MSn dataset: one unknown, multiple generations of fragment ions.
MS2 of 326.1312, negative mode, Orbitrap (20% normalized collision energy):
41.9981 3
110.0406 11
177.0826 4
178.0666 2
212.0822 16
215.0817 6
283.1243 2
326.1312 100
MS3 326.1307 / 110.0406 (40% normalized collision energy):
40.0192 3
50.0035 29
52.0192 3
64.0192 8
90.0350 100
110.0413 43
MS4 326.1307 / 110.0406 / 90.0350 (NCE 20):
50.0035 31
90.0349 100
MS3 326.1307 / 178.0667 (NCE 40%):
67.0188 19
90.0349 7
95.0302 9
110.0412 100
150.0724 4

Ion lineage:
C18H17FN3O2-, minus C12H12N2O2 gives C6H5FN-, minus FH gives C6H4N-
1. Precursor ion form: [M-H]-
2. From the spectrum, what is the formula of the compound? C18H18FN3O2
3. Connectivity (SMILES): C1(NC(=O)Nc2cccc(F)c2)CCCN(c2ccccc2)C1=O
